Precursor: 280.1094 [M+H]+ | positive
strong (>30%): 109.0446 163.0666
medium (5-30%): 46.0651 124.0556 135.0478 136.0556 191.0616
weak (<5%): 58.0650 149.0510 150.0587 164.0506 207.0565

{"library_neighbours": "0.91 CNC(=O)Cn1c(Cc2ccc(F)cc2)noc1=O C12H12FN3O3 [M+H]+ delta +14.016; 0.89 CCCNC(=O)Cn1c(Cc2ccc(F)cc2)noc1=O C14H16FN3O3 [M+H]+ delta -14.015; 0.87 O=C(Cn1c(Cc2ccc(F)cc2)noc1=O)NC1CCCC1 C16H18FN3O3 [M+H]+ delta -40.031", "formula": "C13H14FN3O3", "smiles": "O=C(Cn1c(Cc2ccc(F)cc2)noc1=O)N(C)C", "instrument": "Orbitrap ID-X", "collision_energy": "NCE 30%"}
